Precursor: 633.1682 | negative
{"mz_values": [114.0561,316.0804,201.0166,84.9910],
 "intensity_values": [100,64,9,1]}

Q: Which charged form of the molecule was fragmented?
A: [2M-H]-
Q: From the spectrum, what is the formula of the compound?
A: C14H14F3NO4
Q: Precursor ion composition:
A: C28H27F6N2O8-
Q: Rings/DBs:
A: 7
Q: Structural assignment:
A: c1(OC(F)(F)F)cccc(CC(=O)N2CCCC2C(=O)O)c1
Q: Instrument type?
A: Bruker timsTOF Pro 2
Q: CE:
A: 40 eV
Q: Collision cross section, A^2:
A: 236.3
